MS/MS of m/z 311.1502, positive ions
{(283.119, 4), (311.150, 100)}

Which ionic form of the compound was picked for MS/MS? [M+H]+. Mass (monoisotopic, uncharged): 310.1430. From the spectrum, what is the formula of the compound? C17H18N4O2. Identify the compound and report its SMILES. c1cccc(-c2nc3ncc(C(=O)OCC)c(CCC)n3n2)c1. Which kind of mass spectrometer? Orbitrap ID-X. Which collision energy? NCE 15%.
